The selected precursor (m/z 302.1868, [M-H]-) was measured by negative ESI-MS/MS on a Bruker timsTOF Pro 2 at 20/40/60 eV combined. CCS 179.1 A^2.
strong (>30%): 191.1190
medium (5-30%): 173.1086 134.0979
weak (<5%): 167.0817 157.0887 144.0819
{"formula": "C17H25N3O2", "smiles": "O=C(NCC(=O)Nc1c(C)cc(C)cc1C)NC1CCCC1", "name": "2-[(cyclopentylcarbamoyl)amino]-N-(2,4,6-trimethylphenyl)acetamide"}
